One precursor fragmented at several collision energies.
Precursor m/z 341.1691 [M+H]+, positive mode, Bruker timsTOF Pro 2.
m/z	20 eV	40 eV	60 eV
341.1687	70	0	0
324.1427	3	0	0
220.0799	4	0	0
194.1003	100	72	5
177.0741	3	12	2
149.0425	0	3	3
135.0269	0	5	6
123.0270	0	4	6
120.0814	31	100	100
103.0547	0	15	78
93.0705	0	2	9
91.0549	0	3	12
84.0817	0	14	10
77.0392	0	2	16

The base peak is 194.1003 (C11H16NS+) when the collision energy is low and 120.0814 (C8H10N+) when it is high.
- Fragment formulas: 194.1003 C11H16NS+; 177.0741 C11H13S+; 120.0814 C8H10N+; 103.0547 C8H7+; 91.0549 C7H7+; 84.0817 C5H10N+; 77.0392 C6H5+
- So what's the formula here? C20H24N2OS
- Assigned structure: NC(Cc1ccccc1)C(=O)N1CCC(CSc2ccccc2)C1
